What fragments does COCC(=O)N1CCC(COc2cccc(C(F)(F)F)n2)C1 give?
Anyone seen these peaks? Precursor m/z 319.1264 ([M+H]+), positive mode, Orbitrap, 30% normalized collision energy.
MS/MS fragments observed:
# dominant [> 30 %]
319.1269 [C14H18F3N2O3+] 156.1019 [C8H14NO2+] 128.1069 [C7H14NO+] 102.0548 [C4H8NO2+] 98.0963 [C6H12N+] 96.0806 [C6H10N+] 84.0806 [C5H10N+] 45.0335 [C2H5O+]
# intermediate [5–30 %]
259.1055 [C12H14F3N2O+] 204.0270 180.9843 164.0318 [C6H5F3NO+] 124.0756 [C7H10NO+] 82.0650 [C5H8N+] 70.0650 [C4H8N+] 67.0541 [C5H7+] 44.0495 [C2H6N+]
# minor [≤ 5 %]
42.0338 [C2H4N+]
